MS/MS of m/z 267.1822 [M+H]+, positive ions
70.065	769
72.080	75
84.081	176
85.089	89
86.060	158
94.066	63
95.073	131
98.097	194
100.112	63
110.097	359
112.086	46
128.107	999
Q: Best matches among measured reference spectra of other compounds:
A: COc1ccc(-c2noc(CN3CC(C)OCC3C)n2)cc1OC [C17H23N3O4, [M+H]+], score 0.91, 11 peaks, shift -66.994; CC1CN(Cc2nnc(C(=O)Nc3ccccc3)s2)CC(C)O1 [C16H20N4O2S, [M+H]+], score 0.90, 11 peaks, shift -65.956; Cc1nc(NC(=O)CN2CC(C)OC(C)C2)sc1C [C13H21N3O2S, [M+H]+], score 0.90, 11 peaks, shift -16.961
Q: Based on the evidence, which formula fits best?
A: C13H22N4O2
Q: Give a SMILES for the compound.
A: Cc1cc(NC(=O)CN2CC(C)OCC2C)n(C)n1
Q: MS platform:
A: Bruker timsTOF Pro 2
Q: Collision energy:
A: 60 eV
Q: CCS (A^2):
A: 165.6
